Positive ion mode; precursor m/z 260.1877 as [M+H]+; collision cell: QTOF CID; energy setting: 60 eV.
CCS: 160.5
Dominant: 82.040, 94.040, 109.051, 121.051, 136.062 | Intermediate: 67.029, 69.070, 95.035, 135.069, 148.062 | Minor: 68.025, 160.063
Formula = C14H21N5
Smiles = CC(C)CC1(C)CCCN1c1nccn2cnnc12
